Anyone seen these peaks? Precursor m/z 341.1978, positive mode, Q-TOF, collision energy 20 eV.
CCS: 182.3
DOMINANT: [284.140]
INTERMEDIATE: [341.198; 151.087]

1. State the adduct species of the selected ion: [M+H]+
2. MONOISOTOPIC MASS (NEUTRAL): 340.1899
3. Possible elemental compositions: C19H24N4O2 (+1.8 ppm), C15H30ClFN2O3 (-7.0 ppm), C12H29FN6S2 (+7.7 ppm); 37 CHNOPSFCl formulas within 10 ppm
4. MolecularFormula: C19H24N4O2
5. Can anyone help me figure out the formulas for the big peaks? 284.140 C16H18N3O2+, 151.087 C8H11N2O+
6. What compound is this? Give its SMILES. Cc1n[nH]c(C(C)C)c1C(=O)NCc1ccc(C(=O)NC2CC2)cc1
7. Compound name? N-{[4-(cyclopropylcarbamoyl)phenyl]methyl}-3-methyl-5-(propan-2-yl)-1H-pyrazole-4-carboxamide
